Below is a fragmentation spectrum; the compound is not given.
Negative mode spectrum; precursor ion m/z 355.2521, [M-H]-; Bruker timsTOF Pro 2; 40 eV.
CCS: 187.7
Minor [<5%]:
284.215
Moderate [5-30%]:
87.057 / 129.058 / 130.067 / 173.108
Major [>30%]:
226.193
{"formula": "C21H32N4O", "smiles": "CCCCN1CCC(NC(=O)N(CC)Cc2ccc3[nH]ccc3c2)CC1", "name": "1-(1-butylpiperidin-4-yl)-3-ethyl-3-[(1H-indol-5-yl)methyl]urea"}
